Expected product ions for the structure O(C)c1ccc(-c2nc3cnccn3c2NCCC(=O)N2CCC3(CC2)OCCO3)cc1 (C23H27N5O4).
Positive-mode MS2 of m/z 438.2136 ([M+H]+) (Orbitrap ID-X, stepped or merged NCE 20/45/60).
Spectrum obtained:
83.0488 Th / 10; 97.0392 Th / 4; 106.0396 Th / 8; 109.0644 Th / 4; 142.0495 Th / 5; 148.0753 Th / 2; 198.1124 Th / 4; 212.0820 Th / 2; 214.0974 Th / 21; 221.0823 Th / 7; 238.0851 Th / 5; 240.1007 Th / 2; 253.1085 Th / 70; 267.0880 Th / 3; 295.1192 Th / 4; 438.2134 Th / 100
